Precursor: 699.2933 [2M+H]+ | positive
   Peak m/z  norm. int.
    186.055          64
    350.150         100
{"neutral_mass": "349.1426", "formula": "C20H19N3O3", "smiles": "CCNC(=O)c1cccc(NC(=O)Cn2c(=O)ccc3ccccc32)c1", "instrument": "Bruker timsTOF Pro 2", "collision_energy": "20 eV", "ccs": "259.4"}
